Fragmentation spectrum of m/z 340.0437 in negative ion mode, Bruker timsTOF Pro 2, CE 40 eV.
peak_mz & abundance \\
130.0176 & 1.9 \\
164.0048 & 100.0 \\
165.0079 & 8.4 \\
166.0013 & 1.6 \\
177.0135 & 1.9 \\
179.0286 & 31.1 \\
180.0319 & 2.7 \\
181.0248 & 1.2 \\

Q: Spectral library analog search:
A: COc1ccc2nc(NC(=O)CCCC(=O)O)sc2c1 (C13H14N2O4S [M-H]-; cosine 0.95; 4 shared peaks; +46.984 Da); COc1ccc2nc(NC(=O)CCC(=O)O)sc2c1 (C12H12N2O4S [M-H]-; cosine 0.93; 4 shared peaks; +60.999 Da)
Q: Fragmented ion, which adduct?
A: [M-H]-
Q: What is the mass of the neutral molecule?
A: 341.0504
Q: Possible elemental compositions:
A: C13H15N3O4S2 (+1.7 ppm), C12H17ClFNO5S (+2.9 ppm), C15H16ClNO4S (+6.2 ppm); 103 CHNOPSFCl formulas within 10 ppm
Q: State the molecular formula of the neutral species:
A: C13H15N3O4S2
Q: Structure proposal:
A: COc1ccc2nc(NC(=O)NC3CCS(=O)(=O)C3)sc2c1
